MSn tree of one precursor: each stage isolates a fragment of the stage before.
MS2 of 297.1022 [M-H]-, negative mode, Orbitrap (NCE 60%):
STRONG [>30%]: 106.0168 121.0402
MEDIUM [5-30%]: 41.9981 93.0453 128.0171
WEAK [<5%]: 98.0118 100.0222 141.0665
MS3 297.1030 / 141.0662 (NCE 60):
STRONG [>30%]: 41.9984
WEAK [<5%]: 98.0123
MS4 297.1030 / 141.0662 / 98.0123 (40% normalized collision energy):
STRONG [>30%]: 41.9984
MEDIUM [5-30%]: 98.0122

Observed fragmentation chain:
C12H17N4O3S-, minus C6H8N2OS gives C6H9N2O2-, minus C3H7 gives C3H2N2O2-
1. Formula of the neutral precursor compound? C12H18N4O3S
2. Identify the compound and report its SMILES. CNC(=O)c1ccsc1NC(=O)NC(C(N)=O)C(C)C
